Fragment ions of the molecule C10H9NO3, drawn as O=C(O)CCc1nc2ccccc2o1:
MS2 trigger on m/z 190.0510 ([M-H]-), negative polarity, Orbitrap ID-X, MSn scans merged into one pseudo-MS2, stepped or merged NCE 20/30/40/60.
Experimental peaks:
41.998 <64>,
90.035 <169> [C6H4N-],
93.034 <78>,
107.038 <40>,
118.030 <999> [C7H4NO-],
146.061 <240> [C9H8NO-],
190.050 <149> [C10H8NO3-]
